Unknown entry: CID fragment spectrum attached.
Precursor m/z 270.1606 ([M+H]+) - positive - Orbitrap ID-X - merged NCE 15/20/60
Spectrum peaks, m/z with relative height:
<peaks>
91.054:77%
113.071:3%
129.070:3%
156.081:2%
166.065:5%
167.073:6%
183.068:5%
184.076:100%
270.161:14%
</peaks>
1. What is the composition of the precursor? C16H20N3O+
2. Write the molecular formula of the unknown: C16H19N3O
3. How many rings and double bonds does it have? 9
4. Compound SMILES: O=C(c1cccn1Cc1ccccc1)N1CCNCC1
